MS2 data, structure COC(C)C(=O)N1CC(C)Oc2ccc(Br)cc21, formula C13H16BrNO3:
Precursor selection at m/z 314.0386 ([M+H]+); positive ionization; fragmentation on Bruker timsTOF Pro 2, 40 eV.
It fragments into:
{120.0449, 6.7}
{133.0529, 18.0}
{134.0606, 7.1}
{146.0609, 73.9} (C9H8NO+)
{149.0844, 8.8} (C9H11NO+)
{160.0766, 100.0} (C10H10NO+)
{162.0561, 8.4} (C9H8NO2+)
{174.0922, 29.9} (C11H12NO+)
{175.1003, 85.5} (C11H13NO+)
{203.0951, 41.4} (C12H13NO2+)
{228.0029, 15.1} (C9H11BrNO+)
{254.0173, 6.4} (C11H13BrNO+)
